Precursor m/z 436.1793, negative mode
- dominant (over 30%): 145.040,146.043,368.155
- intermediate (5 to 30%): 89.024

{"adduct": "[M+Cl]-", "neutral_mass": "401.2103", "formula": "C25H27N3O2", "groups": "amide, tertiary amine, benzene ring, pyridine, piperidine", "smiles": "Cc1nc2ccccc2cc1C(=O)NC1CC2(CCN(C)CC2)Oc2ccccc21", "instrument": "Orbitrap ID-X", "collision_energy": "NCE 15/20/60 merged"}
